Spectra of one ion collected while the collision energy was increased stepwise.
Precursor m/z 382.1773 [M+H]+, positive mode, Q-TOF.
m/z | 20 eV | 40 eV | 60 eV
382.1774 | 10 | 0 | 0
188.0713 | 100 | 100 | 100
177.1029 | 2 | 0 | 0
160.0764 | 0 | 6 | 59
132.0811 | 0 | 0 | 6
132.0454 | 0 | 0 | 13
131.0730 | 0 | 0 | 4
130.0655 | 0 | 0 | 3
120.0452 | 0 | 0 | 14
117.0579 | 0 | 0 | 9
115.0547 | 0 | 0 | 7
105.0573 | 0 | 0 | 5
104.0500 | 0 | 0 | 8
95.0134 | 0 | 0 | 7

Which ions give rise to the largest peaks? 188.0713 C11H10NO2+; 160.0764 C10H10NO+; 132.0454 C8H6NO+; 120.0452 C7H6NO+
What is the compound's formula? C21H23N3O4
Give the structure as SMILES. O=C(NC1CCN(C(=O)c2ccco2)CC1)c1ccc(N2CCCC2=O)cc1
